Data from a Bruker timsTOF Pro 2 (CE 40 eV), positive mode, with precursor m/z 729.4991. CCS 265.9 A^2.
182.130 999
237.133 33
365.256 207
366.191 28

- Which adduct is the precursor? [2M+H]+
- Chemical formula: C19H32N4O3
- Which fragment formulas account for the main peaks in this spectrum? 365.256 C19H33N4O3+; 182.130 C9H16N3O+
- Which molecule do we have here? N-{[(2S,3R)-2-tert-butyloxolan-3-yl]methyl}-4-[(3-methyl-1,2-oxazol-5-yl)methyl]piperazine-1-carboxamide
- Which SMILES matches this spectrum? Cc1cc(CN2CCN(C(=O)NCC3CCOC3C(C)(C)C)CC2)on1
